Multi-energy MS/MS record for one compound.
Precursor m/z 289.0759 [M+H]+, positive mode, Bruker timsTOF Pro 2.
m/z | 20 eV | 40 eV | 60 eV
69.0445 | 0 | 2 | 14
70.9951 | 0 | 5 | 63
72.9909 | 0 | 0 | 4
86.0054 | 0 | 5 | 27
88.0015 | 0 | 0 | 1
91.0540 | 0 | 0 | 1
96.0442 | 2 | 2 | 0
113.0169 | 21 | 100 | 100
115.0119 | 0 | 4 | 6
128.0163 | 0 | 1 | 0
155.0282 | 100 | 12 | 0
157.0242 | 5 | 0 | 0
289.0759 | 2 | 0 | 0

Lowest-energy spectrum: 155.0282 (C6H7N2OS+) on top. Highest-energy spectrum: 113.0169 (C4H5N2S+) on top.
1. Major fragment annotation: 155.0282 C6H7N2OS+, 113.0169 C4H5N2S+, 86.0054 C3H4NS+
2. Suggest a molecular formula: C13H12N4O2S
3. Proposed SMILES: CC(=O)Nc1nc(Cn2ccc(C)c(C#N)c2=O)cs1
